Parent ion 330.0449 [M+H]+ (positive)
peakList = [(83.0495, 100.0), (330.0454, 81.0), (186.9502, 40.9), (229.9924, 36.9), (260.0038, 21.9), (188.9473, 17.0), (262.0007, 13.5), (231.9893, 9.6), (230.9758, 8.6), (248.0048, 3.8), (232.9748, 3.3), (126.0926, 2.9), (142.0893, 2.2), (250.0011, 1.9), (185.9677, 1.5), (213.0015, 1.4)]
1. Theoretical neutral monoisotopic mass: 329.0375
2. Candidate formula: C12H16BrN3O3
3. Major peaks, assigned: 260.0038 C8H11BrN3O2+; 230.9758 C7H8BrN2O2+; 229.9924 C7H9BrN3O+; 186.9502 C5H4BrN2O+; 83.0495 C5H7O+
4. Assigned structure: C(=O)(c1nn(C)cc1Br)N1CCOC2(CCOC2)C1
5. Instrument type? Bruker timsTOF Pro 2
6. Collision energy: 20 eV
7. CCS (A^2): 161.1
